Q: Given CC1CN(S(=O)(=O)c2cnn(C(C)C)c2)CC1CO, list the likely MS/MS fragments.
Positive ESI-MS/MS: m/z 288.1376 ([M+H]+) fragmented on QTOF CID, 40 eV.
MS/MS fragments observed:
| m/z | rel. int. | ion |
|---|---|---|
| 83.024 | 84 |  |
| 96.081 | 46 | C6H10N+ |
| 98.097 | 25 | C6H12N+ |
| 114.092 | 34 | C6H12NO+ |
| 130.991 | 999 | C3H3N2O2S+ |
| 132.987 | 47 |  |
| 173.039 | 150 | C6H9N2O2S+ |
